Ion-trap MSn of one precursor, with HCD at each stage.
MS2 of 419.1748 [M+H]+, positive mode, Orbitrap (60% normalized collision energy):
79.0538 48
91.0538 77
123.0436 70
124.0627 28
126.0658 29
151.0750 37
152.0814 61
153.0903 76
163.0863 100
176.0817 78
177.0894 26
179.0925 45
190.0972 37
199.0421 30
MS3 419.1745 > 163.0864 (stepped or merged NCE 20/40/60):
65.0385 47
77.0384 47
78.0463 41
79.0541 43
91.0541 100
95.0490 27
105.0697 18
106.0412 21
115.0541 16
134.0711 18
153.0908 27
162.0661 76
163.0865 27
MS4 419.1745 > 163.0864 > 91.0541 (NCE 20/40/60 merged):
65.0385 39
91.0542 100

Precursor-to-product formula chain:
C20H27N4O4S+ -(C11H16N2O3S)-> C9H11N2O+ -(C2H4N2O)-> C7H7+
1. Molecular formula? C20H26N4O4S
2. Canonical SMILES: CCOc1ccc(S(=O)(=O)N2CC3CN(c4nccc(OC)n4)CC3C2)cc1C
